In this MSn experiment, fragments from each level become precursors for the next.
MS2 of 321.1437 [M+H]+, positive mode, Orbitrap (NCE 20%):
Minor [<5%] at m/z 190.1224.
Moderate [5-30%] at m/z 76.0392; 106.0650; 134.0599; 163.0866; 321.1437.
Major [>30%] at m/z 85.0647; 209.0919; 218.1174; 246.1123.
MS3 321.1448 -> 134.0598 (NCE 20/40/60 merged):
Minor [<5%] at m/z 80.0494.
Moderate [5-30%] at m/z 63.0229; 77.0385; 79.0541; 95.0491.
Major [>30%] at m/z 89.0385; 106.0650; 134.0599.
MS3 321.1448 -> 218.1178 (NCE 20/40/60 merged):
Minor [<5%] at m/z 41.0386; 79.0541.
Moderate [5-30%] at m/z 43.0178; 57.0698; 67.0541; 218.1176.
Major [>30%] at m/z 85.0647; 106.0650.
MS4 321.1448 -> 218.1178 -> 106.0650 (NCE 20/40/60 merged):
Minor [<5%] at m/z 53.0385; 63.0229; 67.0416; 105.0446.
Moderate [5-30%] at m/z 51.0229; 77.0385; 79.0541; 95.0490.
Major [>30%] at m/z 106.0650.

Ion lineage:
C16H21N2O5+ -(C8H13NO4)-> C8H8NO+
C16H21N2O5+ -(C3H5NO3)-> C13H16NO2+ -(C6H8O2)-> C7H8N+
Formula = C16H20N2O5
Smiles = O=C(O)CNC(=O)Cc1ccc(NC(=O)C2CCCCO2)cc1
